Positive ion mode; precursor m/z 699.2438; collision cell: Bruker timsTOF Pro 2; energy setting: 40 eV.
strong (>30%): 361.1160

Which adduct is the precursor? [2M+Na]+. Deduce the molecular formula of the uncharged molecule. C19H18N2O4. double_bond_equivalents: 12.
